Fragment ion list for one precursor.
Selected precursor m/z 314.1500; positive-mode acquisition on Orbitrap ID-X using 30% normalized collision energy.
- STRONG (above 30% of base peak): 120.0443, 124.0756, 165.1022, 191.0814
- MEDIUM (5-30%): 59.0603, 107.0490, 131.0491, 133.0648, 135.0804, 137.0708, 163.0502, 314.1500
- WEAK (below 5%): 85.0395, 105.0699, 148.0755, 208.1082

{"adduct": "[M+H]+", "neutral_mass": "313.1426", "precursor_ion": "C17H20N3O3+", "fragments": "191.0814 C10H11N2O2+, 165.1022 C9H13N2O+, 163.0502 C8H7N2O2+, 124.0756 C7H10NO+, 120.0443 C7H6NO+", "formula": "C17H19N3O3", "rdbe": "10", "groups": "methoxy; urea; benzene ring", "name": "(2E)-2-(2-ethoxybenzylidene)-N-(4-methoxyphenyl)hydrazinecarboxamide", "smiles": "CCOc1ccccc1C=NNC(=O)Nc1ccc(OC)cc1"}
